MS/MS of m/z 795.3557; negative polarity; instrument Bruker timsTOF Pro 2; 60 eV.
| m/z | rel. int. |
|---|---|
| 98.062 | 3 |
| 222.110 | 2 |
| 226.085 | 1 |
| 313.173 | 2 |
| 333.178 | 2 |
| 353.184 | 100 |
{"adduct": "[2M-H]-", "formula": "C20H25F3N2O3", "fragments": "353.184 C19H24F3N2O-", "rdbe": "8", "groups": "carboxylic acid, amide, tertiary amine, benzene ring, piperidine, trifluoromethyl", "smiles": "CN1CCCC(CNC(=O)C2(C(=O)O)CCC2)C1c1ccc(C(F)(F)F)cc1"}
